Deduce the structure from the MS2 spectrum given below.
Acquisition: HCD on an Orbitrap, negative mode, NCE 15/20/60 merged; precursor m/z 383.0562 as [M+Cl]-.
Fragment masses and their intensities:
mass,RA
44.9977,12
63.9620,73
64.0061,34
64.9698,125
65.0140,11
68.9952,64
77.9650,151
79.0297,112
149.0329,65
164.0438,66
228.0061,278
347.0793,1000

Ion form [M+Cl]-; neutral M computed as 383.0562 - 34.9694 = 348.0868.
Exam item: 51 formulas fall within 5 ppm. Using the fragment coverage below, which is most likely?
C13H15F3N4O2S 0.0 ppm, 100%
C11H12N10O2S +0.7 ppm, 97%
C10H16F4N4O3S -3.2 ppm, 100%
Fragments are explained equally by C13H15F3N4O2S and C10H16F4N4O3S; identified formula C13H15F3N4O2S (0.0 ppm, RDBE 7).
Proposed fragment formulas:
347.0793 C13H14F3N4O2S-, loss of hydrogen chloride (ClH)
228.0061 C5H5F3N3O2S-, loss of C8H10ClN
149.0329 C5H4F3N2-, loss of C8H11ClN2O2S
79.0297 C4H3N2-, loss of C9H12ClF3N2O2S
77.9650 NO2S-, loss of C13H15ClF3N3
68.9952 CF3-, loss of C12H15ClN4O2S
64.9698 HO2S-, loss of C13H14ClF3N4
63.9620 O2S-, loss of C13H15ClF3N4
Our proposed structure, Cn1nc(C(F)(F)F)cc1S(=O)(=O)NCCCc1ccccn1, matches the formula C13H15F3N4O2S.
